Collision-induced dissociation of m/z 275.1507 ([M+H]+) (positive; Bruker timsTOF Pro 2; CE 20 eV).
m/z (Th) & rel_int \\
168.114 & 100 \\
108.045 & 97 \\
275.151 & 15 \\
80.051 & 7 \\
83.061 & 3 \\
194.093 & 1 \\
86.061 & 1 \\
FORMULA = C14H18N4O2
SMILES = Cc1cnn(C2C(O)CC2NC(=O)Cc2ccc[nH]2)c1
NAME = N-[(1S,2R,3R)-3-hydroxy-2-(4-methyl-1H-pyrazol-1-yl)cyclobutyl]-2-(1H-pyrrol-2-yl)acetamide
